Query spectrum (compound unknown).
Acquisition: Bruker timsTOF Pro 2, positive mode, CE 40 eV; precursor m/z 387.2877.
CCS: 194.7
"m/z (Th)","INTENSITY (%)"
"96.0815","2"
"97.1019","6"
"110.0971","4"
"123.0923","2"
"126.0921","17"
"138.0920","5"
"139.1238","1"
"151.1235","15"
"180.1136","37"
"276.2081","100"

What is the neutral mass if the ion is [M+H]+? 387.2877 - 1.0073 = 386.2804 Da.
Exam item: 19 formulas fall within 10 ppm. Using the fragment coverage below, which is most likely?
C18H35FN6O2 -0.3 ppm, 100%
C19H39N4O2P -1.7 ppm, 100%
C20H39ClN4O -2.1 ppm, 80%
C21H34N6O +2.6 ppm, 100%
C25H38O3 -4.3 ppm, 76%
Tied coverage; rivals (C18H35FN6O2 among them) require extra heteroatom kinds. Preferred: C21H34N6O, +2.6 ppm, RDBE 8.
Proposed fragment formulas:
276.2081 C16H26N3O+, loss of C5H9N3
180.1136 C9H14N3O+, loss of C12H21N3
151.1235 C9H15N2+, loss of C12H20N4O
110.0971 C7H12N+, loss of C14H23N5O
97.1019 C7H13+, loss of C14H22N6O
The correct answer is 3-[(3-cycloheptyl-1,2,4-oxadiazol-5-yl)methyl]-1-[(4-ethyl-5-methyl-4H-1,2,4-triazol-3-yl)methyl]piperidine, C21H34N6O, SMILES CCn1c(C)nnc1CN1CCCC(Cc2nc(C3CCCCCC3)no2)C1.
